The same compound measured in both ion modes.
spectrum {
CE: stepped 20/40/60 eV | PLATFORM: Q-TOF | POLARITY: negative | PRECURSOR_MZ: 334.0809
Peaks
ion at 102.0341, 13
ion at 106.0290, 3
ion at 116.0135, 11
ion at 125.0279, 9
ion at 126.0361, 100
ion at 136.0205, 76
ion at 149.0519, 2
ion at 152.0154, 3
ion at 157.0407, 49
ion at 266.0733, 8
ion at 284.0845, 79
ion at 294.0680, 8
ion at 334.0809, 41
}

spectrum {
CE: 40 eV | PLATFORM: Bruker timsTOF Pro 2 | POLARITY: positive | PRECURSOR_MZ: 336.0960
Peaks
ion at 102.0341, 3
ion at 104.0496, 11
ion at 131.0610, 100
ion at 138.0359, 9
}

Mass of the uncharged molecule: 335.0882 from 334.0809 as [M-H]-; 335.0887 from 336.0960 as [M+H]+.
{"formula": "C16H12F3N3O2", "fragments": "from the [M-H]- precursor, 284.0845 C15H11FN3O2-, 157.0407 C9H5N2O-, 136.0205 C7H3FNO-, 126.0361 C6H5FNO-, 102.0341 C7H4N-", "smiles": "N#Cc1ccc(NCC(=O)Nc2ccc(F)cc2OC(F)F)cc1"}
